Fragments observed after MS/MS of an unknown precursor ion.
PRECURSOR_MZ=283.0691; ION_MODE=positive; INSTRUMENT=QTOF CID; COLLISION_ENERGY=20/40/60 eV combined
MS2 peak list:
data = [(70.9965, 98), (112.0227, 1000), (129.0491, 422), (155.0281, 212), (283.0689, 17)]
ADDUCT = [M+H]+
NEUTRAL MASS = 282.0609
PRECURSOR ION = C11H15N4OS2+
FRAGMENTS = 155.0281 C6H7N2OS+, 129.0491 C5H9N2S+, 112.0227 C5H6NS+
FORMULA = C11H14N4OS2
RDBE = 7
GROUPS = urea; thiazole
SMILES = Cc1nc(CNC(=O)NCc2csc(C)n2)cs1
